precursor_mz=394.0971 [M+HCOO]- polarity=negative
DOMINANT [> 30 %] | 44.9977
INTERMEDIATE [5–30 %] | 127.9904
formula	C17H17ClFN3O2
fragments	127.9904 C5H3ClNO-
smiles	O=C(NCc1ccc(F)cc1)N1CCC(Oc2ccncc2Cl)C1
instrument	Orbitrap ID-X
collision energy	stepped or merged NCE 15/20/60
